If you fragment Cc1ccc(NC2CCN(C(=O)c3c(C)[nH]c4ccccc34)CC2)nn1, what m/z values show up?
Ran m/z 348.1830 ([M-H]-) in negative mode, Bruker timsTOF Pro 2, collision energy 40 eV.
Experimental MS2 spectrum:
108.057 ... 413 <C5H6N3->, 130.066 ... 48 <C9H8N->, 134.073 ... 95 <C7H8N3->, 191.131 ... 999 <C10H15N4->, 348.184 ... 169 <C20H22N5O->
Collision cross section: 192.7
